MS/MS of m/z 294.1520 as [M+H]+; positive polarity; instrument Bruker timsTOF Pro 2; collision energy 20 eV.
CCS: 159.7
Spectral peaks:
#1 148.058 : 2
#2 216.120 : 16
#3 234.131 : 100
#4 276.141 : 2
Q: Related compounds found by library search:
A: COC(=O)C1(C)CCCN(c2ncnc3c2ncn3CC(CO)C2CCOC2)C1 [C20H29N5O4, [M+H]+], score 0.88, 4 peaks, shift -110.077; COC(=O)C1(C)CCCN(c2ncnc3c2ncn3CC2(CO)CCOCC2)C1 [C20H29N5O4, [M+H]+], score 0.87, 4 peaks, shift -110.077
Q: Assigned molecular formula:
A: C13H21F2NO4
Q: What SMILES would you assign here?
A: CCC(CC)(NC(=O)C(F)(F)C1(O)CCC1)C(=O)OC
